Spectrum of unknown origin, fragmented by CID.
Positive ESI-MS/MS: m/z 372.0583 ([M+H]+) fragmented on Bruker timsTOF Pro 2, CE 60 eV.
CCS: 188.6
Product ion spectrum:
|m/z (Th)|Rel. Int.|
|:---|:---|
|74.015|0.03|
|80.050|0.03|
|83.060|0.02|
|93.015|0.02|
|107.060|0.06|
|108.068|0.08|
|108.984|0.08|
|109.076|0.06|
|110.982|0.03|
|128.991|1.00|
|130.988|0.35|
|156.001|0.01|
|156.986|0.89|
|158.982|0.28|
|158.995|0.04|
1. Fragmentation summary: 128.991 C6H3ClF+; 109.076 C6H9N2+; 108.984 C6H2Cl+; 108.068 C6H8N2+; 107.060 C6H7N2+; 80.050 C5H6N+
2. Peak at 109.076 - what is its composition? C6H9N2+
3. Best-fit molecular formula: C15H15ClFN3O3S
4. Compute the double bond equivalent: 9
5. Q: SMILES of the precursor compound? Cn1cc(C2CS(=O)(=O)CCN2C(=O)c2ccc(F)c(Cl)c2)cn1
